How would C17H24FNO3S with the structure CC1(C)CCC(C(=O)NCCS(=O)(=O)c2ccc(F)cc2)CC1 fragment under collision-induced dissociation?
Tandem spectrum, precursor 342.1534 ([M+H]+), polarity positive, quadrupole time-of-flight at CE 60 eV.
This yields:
1) 67.0543/3
2) 69.0701/100
3) 95.0297/26
4) 111.1172/11
5) 158.9926/9
